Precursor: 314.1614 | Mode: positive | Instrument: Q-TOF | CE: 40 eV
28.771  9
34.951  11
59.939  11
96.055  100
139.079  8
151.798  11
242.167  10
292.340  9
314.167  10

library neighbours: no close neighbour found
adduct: [M+H]+
formula: C16H19N5O2
smiles: Cn1cnc(CNC(=O)N2CC=C(c3ccc(O)cc3)CC2)n1
